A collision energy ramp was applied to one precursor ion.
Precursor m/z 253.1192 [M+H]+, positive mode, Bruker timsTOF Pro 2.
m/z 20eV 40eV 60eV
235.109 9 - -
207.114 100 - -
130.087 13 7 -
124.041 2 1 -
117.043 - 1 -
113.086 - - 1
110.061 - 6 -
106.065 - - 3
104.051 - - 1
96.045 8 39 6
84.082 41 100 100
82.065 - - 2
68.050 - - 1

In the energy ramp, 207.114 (C11H15N2O2+) starts as the base peak and 84.082 (C5H10N+) ends as it.
Major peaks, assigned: 207.114 C11H15N2O2+; 130.087 C6H12NO2+; 96.045 C5H6NO+; 84.082 C5H10N+
Based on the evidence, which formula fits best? C12H16N2O4
Write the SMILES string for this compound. Cc1cc(CC(=O)N2CCCCC2C(=O)O)no1
